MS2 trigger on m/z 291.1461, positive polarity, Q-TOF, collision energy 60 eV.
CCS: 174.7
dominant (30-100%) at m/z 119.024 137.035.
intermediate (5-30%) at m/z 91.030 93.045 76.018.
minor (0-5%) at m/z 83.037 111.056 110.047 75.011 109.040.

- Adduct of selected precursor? [M+H]+
- So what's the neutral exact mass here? 290.1379
- Can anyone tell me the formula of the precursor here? C14H19N4O3+
- Label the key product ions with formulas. 137.035 C6H5N2O2+; 119.024 C6H3N2O+; 93.045 C5H5N2+; 91.030 C5H3N2+; 76.018 C5H2N+
- Which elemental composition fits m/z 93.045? C5H5N2+
- What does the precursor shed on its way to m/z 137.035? C8H14N2O
- Identify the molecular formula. C14H18N4O3
- Sum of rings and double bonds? 8
- Which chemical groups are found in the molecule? urea, pyridine
- SMILES: CCOc1ccc(NC(=O)Nc2c(C)noc2CC)cn1
